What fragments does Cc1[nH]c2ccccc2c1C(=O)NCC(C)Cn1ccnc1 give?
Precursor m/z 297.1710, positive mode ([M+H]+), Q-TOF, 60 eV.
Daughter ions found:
- over 30%: 130.066 [C9H8N+] 158.061 [C10H8NO+]
- 5 to 30%: 77.039 [C6H5+] 103.055
- up to 5%: 128.050 [C9H6N+]
